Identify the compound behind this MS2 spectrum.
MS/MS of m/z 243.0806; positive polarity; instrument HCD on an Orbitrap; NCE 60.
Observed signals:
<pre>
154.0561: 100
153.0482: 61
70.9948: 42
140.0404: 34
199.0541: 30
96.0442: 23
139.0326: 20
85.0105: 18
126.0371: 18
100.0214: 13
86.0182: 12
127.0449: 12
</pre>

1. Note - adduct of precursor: [M+H]+
2. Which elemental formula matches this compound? C10H14N2O3S
3. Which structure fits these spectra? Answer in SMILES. Cc1nc(N2CCOCC2)sc1CC(=O)O
